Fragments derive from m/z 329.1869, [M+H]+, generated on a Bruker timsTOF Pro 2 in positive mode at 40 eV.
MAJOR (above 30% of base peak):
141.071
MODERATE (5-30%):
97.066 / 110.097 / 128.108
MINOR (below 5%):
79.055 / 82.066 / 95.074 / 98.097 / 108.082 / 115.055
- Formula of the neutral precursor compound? C19H24N2O3
- What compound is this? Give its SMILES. CN(CC1(O)CCOCC1)C(=O)NCc1ccc2ccccc2c1
